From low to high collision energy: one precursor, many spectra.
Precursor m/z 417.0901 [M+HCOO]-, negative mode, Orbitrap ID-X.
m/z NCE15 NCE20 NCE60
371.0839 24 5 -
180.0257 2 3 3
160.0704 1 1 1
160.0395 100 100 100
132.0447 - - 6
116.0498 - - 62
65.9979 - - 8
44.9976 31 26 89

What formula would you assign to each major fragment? 371.0839 C19H13F2N2O4-; 116.0498 C8H6N-; 44.9976 CHO2-. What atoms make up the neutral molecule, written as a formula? C19H14F2N2O4. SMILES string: O=C(CNC(=O)c1ccccc1)OCc1cc(-c2ccc(F)cc2F)on1.
